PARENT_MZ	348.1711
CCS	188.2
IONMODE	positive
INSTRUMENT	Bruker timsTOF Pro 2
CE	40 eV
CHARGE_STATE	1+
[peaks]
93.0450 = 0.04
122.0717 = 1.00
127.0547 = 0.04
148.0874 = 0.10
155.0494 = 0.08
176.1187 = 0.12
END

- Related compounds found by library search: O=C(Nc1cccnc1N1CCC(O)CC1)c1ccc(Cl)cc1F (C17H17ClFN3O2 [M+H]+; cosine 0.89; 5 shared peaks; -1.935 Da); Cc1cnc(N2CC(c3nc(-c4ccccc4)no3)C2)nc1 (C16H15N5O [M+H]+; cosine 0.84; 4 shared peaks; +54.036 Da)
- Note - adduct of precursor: [M+H]+
- Which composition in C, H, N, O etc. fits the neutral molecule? C21H21N3O2
- Unsaturation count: 13
- Detected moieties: amide; alcohol; benzene ring; pyridine; piperidine
- Enter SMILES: O=C(Nc1cccnc1N1CCC(O)CC1)c1ccc2ccccc2c1
- Can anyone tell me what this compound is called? N-[2-(4-hydroxypiperidin-1-yl)pyridin-3-yl]naphthalene-2-carboxamide
